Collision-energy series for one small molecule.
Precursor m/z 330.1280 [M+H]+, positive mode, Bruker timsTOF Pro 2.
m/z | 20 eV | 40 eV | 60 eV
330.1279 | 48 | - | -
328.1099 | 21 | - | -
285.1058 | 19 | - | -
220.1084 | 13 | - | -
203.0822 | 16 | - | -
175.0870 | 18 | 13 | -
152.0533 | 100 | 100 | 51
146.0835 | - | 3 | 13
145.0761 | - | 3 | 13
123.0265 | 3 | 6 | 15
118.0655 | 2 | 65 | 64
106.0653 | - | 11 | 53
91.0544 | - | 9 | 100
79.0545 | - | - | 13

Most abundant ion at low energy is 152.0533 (C8H10NS+); at high energy it is 91.0544 (C7H7+).
{"fragments": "285.1058 C16H17N2OS+, 220.1084 C11H14N3O2+, 203.0822 C11H11N2O2+, 175.0870 C10H11N2O+, 152.0533 C8H10NS+, 146.0835 C9H10N2+, 145.0761 C9H9N2+, 123.0265 C7H7S+", "formula": "C17H19N3O2S", "name": "2-phenyl-2-(2-{4H,5H,6H,7H-thieno[3,2-c]pyridin-5-yl}acetamido)acetamide", "smiles": "NC(=O)C(NC(=O)CN1CCc2sccc2C1)c1ccccc1"}
